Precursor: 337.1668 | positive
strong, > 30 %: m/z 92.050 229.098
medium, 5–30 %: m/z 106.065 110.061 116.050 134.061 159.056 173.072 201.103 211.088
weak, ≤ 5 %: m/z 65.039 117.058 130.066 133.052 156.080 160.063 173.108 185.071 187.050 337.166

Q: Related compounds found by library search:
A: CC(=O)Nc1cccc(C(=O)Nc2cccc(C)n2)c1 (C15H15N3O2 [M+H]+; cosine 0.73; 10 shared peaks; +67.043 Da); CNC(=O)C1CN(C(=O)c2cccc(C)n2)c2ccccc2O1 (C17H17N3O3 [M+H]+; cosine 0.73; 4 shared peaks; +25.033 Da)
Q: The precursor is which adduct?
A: [M+H]+
Q: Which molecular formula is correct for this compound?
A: C19H20N4O2
Q: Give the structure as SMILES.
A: c1(C(=O)Nc2ncccc2C)cc(C2CC2)nc2onc(CCC)c12
Q: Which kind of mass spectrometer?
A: Bruker timsTOF Pro 2
Q: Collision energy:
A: 40 eV
Q: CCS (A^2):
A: 186.6
